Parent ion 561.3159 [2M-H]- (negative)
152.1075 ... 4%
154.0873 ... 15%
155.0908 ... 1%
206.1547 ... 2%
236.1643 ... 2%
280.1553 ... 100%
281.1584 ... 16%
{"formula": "C15H23NO4", "precursor_ion": "C30H45N2O8-", "fragments": "280.1553 C15H22NO4-, 154.0873 C8H12NO2-, 152.1075 C9H14NO-", "smiles": "C1CN(C(=O)CCC2CCCO2)CCC12CC2C(=O)O", "instrument": "Bruker timsTOF Pro 2", "collision_energy": "20/40/60 eV combined", "ccs": "236.2"}
